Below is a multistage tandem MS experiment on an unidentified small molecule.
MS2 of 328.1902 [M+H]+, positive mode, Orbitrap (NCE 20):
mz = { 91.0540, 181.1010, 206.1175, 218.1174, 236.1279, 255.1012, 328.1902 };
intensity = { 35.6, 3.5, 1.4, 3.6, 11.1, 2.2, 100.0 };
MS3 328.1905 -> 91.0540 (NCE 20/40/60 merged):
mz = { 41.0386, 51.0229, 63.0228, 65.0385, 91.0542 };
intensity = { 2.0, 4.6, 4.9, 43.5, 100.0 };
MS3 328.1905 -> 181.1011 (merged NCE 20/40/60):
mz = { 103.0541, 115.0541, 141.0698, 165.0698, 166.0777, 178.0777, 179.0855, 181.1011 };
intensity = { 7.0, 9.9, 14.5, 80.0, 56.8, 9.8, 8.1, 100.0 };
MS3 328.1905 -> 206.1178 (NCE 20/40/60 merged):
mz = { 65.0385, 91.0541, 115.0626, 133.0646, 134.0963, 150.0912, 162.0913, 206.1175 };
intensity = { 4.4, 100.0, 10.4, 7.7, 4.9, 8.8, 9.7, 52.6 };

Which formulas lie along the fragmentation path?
C20H26NO3+ -(C13H19NO3)-> C7H7+
C20H26NO3+ -(C8H10O)-> C12H16NO2+
{"formula": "C20H25NO3", "name": "((2R,6S)-4-benzyl-6-(benzyloxymethyl)morpholin-2-yl)methanol", "smiles": "OCC1CN(Cc2ccccc2)CC(COCc2ccccc2)O1"}
